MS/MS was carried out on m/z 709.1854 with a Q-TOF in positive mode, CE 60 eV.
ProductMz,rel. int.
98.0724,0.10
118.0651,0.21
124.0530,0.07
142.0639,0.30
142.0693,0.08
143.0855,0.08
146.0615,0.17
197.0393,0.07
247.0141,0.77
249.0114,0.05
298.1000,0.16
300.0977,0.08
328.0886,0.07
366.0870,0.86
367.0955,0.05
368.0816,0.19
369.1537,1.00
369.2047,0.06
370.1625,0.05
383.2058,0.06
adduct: [2M+Na]+
formula: C19H18ClNO3
precursor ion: C38H36Cl2N2NaO6+
fragments: 298.1000 C18H17ClNO+; 146.0615 C9H8NO+; 142.0639 C8H9NNa+; 118.0651 C8H8N+
smiles: CC(CC(=O)N1Cc2ccccc2C1)(C(=O)O)c1ccc(Cl)cc1
